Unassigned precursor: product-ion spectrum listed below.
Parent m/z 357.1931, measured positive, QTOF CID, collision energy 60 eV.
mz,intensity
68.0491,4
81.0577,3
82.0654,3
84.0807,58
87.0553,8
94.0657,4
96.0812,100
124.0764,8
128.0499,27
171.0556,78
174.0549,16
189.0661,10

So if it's [M+H]+, the molecule itself is 357.1931 - 1.0073 = 356.1858 Da.
10 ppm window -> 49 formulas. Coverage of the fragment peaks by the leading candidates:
C10H26FN8O3P +2.4 ppm, 95%
C19H24N4O3 +2.8 ppm, 100%
C17H21FN8 -4.2 ppm, 89%
The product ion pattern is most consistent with C19H24N4O3 (mass error +2.8 ppm, RDBE 10).
Breaking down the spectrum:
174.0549 C10H8NO2+, loss of C9H17N3O
171.0556 C10H7N2O+, loss of C9H18N2O2
128.0499 C9H6N+, loss of C10H19N3O3
96.0812 C6H10N+, loss of C13H15N3O3
84.0807 C5H10N+, loss of C14H15N3O3; tetrahydropyridinium (piperidine type)
Fragmentation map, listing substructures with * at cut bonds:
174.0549 *OC(=O)c1cnc2ccccc2c1*
171.0556 *Nc1c(C(*)=O)cnc2ccccc12
128.0499 *c1cnc2ccccc2c1*
96.0812 *CN1CCC(*)CC1
Pretty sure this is ethyl 4-{[1-(carbamoylmethyl)piperidin-4-yl]amino}quinoline-3-carboxylate, C19H24N4O3, SMILES CCOC(=O)c1cnc2ccccc2c1NC1CCN(CC(N)=O)CC1.
